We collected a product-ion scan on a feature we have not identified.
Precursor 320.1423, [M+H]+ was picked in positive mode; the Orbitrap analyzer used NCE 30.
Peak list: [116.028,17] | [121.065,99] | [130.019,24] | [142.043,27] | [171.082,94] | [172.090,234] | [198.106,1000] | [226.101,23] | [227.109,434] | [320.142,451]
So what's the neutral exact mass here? 319.1354
Peak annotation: 198.106 C9H16N3S+, 172.090 C7H14N3S+, 171.082 C7H13N3S+, 121.065 C8H9O+
What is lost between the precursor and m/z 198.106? C7H6O2
Neutral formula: C16H21N3O2S
Double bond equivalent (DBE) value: 8
Give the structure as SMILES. n1nc(CC(C)(C)C)sc1NC(=O)C(C)Oc1ccccc1
